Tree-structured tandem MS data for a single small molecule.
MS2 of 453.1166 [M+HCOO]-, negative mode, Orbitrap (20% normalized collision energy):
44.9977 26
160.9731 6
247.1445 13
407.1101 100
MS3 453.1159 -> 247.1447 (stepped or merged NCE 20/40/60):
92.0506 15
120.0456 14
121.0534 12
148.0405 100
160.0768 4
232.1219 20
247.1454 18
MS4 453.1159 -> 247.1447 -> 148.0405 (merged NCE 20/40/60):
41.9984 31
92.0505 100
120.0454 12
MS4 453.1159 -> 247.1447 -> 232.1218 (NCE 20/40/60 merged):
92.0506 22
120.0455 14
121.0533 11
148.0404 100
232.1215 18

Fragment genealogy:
C20H25N2O6S2- -(C6H6O4S2)-> C14H19N2O2- -(C6H13N)-> C8H6NO2-
C20H25N2O6S2- -(C6H6O4S2)-> C14H19N2O2- -(CH3)-> C13H16N2O2-
formula: C19H24N2O4S2
smiles: COc1ccc(NC(=O)C2CCCN(S(=O)(=O)c3ccc(C)s3)C2)cc1C
